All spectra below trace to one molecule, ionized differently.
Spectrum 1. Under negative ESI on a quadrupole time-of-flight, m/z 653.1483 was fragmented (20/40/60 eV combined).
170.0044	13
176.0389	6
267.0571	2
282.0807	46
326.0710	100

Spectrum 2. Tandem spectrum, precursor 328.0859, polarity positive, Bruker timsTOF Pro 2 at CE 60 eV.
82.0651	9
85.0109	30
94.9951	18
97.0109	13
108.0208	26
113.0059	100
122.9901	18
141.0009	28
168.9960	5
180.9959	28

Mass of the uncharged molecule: 327.0778 from 653.1483 as [2M-H]-; 327.0786 from 328.0859 as [M+H]+.
1. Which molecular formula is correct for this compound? C14H17NO6S
2. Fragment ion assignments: from the [M+H]+ precursor, 180.9959 C8H5O3S+; 141.0009 C6H5O2S+; 122.9901 C6H3OS+; 108.0208 C6H4O2+; 82.0651 C5H8N+
3. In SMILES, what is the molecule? O(C)c1cc(C(=O)O)ccc1S(=O)(=O)N(C1CC1)C1COC1
